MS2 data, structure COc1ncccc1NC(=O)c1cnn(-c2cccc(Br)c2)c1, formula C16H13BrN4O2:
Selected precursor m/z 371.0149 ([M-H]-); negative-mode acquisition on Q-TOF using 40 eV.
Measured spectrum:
* 78.919 -> 764
* 108.033 -> 372
* 123.056 -> 128
* 132.033 -> 59
* 135.020 -> 185
* 141.046 -> 251
* 147.057 -> 50
* 169.961 -> 404
* 193.961 -> 299
* 218.957 -> 22
* 220.972 -> 999
* 311.978 -> 93
* 354.986 -> 25
Collision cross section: 184.4
